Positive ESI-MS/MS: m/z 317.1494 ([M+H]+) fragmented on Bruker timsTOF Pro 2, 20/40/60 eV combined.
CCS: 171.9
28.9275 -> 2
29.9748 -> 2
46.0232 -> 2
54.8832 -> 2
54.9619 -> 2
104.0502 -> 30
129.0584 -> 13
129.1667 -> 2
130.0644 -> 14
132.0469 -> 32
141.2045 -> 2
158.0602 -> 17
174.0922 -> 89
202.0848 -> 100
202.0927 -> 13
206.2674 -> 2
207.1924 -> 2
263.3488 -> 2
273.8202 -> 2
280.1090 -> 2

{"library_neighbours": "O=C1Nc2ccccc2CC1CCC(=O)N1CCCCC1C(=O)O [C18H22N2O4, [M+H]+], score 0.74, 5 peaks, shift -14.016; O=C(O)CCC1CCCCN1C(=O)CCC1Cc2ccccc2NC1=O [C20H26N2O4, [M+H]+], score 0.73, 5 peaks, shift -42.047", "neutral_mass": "316.1423", "formula": "C17H20N2O4", "smiles": "O=C1Nc2ccccc2CC1CCC(=O)N1CCCC1C(=O)O", "name": "(2R)-1-[3-(2-oxo-1,2,3,4-tetrahydroquinolin-3-yl)propanoyl]pyrrolidine-2-carboxylic acid"}
